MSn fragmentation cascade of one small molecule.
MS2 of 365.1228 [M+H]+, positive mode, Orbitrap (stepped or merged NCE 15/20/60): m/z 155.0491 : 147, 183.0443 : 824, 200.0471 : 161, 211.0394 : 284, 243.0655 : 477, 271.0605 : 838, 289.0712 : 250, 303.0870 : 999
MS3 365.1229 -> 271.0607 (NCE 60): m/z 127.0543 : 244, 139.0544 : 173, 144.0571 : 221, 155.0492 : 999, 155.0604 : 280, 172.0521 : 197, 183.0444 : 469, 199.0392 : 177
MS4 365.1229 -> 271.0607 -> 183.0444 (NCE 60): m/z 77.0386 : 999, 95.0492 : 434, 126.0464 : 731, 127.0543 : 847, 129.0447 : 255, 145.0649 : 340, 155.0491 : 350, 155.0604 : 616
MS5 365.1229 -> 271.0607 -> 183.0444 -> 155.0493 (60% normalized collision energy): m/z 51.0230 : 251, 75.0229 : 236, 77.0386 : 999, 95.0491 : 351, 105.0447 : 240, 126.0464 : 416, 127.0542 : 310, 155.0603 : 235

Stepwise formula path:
C18H21O8+ -(C3H10O3)-> C15H11O5+ -(C3H4O3)-> C12H7O2+ -(CO)-> C11H7O+
FORMULA: C18H20O8
SMILES: COC(=O)CC1CC2(C(=O)c3c(O)cccc3C2(O)C(=O)OC)C(C)O1
